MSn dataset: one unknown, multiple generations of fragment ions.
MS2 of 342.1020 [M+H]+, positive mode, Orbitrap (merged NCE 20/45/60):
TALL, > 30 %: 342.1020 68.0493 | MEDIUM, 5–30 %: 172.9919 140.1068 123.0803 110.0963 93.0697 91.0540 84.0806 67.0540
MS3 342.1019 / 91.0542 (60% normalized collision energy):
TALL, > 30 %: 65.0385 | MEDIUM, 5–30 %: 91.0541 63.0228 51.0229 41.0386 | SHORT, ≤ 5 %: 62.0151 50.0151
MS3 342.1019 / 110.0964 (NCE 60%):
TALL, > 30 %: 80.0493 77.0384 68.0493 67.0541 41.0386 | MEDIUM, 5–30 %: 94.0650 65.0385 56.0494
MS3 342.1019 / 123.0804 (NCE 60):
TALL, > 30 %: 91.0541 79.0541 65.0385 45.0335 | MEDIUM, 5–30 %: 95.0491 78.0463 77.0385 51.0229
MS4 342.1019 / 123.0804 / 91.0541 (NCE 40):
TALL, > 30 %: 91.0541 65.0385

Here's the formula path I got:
C17H22Cl2NO2+, minus C10H15Cl2NO2 gives C7H7+
C17H22Cl2NO2+, minus C10H10Cl2O2 gives C7H12N+
C17H22Cl2NO2+, minus C9H11Cl2NO gives C8H11O+, minus CH4O gives C7H7+
Q: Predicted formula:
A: C17H21Cl2NO2
Q: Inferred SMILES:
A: c1(CCC(=O)N2C3CCC2CC(OC)C3)ccc(Cl)c(Cl)c1
